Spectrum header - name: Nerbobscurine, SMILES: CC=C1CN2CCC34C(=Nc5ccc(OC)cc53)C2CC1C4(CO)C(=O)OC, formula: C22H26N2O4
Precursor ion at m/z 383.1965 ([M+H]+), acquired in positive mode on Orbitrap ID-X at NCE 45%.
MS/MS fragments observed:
186.092; 13% | 224.071; 100% | 250.123; 20% | 262.122; 13% | 264.138; 15% | 278.117; 12% | 293.130; 14% | 321.161; 31% | 383.197; 26%
